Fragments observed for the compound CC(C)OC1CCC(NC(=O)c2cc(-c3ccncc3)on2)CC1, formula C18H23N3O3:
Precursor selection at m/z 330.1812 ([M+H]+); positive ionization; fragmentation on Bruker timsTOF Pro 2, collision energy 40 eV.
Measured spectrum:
# INTENSE
147.056 [C8H7N2O+]
# MODERATE
79.043 [C5H5N+],119.061 [C7H7N2+]
# FAINT
120.045 [C7H6NO+]
